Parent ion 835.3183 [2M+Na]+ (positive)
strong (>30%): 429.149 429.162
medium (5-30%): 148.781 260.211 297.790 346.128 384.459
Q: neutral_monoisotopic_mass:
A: 406.1641
Q: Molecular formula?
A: C22H22N4O4
Q: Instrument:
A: Bruker timsTOF Pro 2
Q: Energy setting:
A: 40 eV
Q: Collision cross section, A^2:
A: 282.2
